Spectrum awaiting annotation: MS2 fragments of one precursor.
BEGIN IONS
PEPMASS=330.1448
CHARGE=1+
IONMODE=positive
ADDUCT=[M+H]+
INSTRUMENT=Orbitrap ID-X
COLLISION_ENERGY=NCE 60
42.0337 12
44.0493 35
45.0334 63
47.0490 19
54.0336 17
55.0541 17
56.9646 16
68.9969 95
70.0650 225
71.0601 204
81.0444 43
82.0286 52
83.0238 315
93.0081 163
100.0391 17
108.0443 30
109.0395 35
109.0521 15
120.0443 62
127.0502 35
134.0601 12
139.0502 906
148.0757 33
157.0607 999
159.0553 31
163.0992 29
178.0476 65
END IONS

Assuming [M+H]+, subtracting the adduct gives 330.1448 - 1.0073 = 329.1375 Da for the neutral.
23 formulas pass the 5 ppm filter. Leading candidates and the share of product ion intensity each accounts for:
C17H19N3O4 -0.1 ppm, 98%
C10H19N9O2S -2.2 ppm, 70%
C11H20N7O3P +3.0 ppm, 98%
C14H20FN3O5 -3.6 ppm, 97%
C10H16FN9O3 +4.6 ppm, 98%
Tie-break: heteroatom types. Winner C17H19N3O4 (-0.1 ppm, RDBE 10); runner-up C11H20N7O3P needs more element kinds.
Assign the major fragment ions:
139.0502 C6H7N2O2+, loss of C11H13NO2
120.0443 C7H6NO+, loss of C10H14N2O3
109.0395 C5H5N2O+, loss of C12H15NO3
93.0081 C4HN2O+, loss of C13H19NO3
81.0444 C4H5N2+, loss of C13H15NO4
70.0650 C4H8N+, loss of C13H12N2O4
45.0334 C2H5O+, loss of C15H15N3O3
Verdict: CCC1CN(C(=O)c2nc(OC)cc(OC)n2)c2ccccc2O1 (formula C17H19N3O4).
